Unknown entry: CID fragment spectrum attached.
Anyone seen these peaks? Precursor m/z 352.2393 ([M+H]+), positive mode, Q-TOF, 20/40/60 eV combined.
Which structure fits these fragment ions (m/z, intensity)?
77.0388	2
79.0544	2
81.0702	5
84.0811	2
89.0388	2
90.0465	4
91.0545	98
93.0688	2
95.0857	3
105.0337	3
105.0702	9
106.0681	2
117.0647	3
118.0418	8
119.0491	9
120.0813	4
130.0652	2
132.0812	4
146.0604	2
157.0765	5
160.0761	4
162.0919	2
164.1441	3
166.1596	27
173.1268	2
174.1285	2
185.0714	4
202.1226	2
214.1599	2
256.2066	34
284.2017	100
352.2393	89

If [M+H]+ is correct, the neutral compound is 352.2393 - 1.0073 = 351.2320 Da.
Tolerance 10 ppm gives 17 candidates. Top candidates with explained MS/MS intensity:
C19H30FN3O2 -0.5 ppm, 66%
C20H34NO2P -2.0 ppm, 66%
C22H29N3O +2.7 ppm, 97%
Most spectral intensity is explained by C22H29N3O; it sits at +2.7 ppm with RDBE 10.
Working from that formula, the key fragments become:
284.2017 C19H26NO+, loss of C3H4N2
256.2066 C18H26N+, loss of C4H4N2O
166.1596 C11H20N+, loss of C11H10N2O
119.0491 C8H7O+, loss of C14H23N3
91.0545 C7H7+, loss of C15H23N3O; benzyl/tropylium
Identity: 5-methyl-2-{4-[(1H-pyrazol-1-yl)methyl]benzoyl}-2-azaspiro[5.5]undecane, C22H29N3O, structure CC1CCN(C(=O)c2ccc(Cn3cccn3)cc2)CC12CCCCC2.
A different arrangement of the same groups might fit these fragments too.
